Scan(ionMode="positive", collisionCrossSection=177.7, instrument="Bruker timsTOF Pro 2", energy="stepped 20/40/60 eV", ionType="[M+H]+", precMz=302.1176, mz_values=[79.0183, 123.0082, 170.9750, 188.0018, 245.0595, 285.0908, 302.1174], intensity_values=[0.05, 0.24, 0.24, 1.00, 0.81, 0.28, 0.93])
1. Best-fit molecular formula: C12H19N3O4S
2. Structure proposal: Cc1oc(C(=O)N2CC(C)NC(C)C2)cc1S(N)(=O)=O
